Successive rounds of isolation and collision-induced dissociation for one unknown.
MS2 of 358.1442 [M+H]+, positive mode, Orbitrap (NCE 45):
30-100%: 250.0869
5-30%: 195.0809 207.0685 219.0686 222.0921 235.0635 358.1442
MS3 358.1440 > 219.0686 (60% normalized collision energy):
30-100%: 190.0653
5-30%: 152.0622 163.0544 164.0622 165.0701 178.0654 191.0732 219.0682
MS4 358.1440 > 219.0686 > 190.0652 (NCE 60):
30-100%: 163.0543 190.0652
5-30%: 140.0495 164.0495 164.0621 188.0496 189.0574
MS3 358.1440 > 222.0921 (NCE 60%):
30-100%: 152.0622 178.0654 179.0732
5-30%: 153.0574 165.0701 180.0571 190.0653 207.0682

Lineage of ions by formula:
C23H20NO3+ -(C8H11O2)-> C15H9NO+ -(CHO)-> C14H8N+
C23H20NO3+ -(C8H8O2)-> C15H12NO+
1. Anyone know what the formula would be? C23H19NO3
2. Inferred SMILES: COc1ccc(C(=C2C(=O)Nc3ccccc32)c2ccc(OC)cc2)cc1
